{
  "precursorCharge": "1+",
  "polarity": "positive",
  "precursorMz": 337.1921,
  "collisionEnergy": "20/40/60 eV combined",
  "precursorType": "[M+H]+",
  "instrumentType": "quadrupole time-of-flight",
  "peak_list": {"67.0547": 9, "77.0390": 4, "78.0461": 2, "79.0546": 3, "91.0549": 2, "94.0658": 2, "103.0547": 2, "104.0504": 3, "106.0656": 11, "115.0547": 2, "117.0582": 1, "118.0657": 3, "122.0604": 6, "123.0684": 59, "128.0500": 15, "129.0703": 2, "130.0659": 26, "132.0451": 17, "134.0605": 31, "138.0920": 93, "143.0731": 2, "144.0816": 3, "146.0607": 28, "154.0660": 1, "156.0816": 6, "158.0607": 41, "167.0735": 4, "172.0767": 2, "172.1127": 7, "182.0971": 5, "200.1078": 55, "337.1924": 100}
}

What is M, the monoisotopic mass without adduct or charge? 336.1838. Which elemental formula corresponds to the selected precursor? C21H25N2O2+. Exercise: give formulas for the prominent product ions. 200.1078 C13H14NO+, 158.0607 C10H8NO+, 146.0607 C9H8NO+, 138.0920 C8H12NO+, 134.0605 C8H8NO+, 132.0451 C8H6NO+, 130.0659 C9H8N+, 123.0684 C7H9NO+. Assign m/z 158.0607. C10H8NO+. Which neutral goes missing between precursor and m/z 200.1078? C8H11NO. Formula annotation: C21H24N2O2. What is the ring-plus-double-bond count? 11. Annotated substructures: lactam; methoxy; aniline nitrogen; benzene ring. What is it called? 4-[(2-methoxy-5-methylphenyl)amino]-1',2'-dihydrospiro[cyclohexane-1,3'-indol]-2'-one. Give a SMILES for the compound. COc1ccc(C)cc1NC1CCC2(CC1)C(=O)Nc1ccccc12.
